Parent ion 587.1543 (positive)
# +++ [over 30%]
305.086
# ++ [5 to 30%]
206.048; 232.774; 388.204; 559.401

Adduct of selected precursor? [2M+Na]+. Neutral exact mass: 282.0827. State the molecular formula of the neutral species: C16H14N2OS. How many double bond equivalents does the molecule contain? 11. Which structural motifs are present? amide; benzene ring; pyridine; thiophene. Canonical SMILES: n1ccc(C(C)NC(=O)c2csc3ccccc23)cc1. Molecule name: N-[1-(pyridin-4-yl)ethyl]-1-benzothiophene-3-carboxamide. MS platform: Bruker timsTOF Pro 2. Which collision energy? 20/40/60 eV combined. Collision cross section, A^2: 237.4.
